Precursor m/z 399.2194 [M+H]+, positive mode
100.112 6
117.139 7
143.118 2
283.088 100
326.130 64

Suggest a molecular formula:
C22H27FN4O2
Likely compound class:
Indoles and derivatives / Indolines
Structure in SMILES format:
CCN(CC)CCNC(=O)c1c(C)[nH]c(C=C2C(=O)Nc3ccc(F)cc32)c1C
Compound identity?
Sunitinib
Instrument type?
Orbitrap ID-X
Energy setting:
30% (normalized)
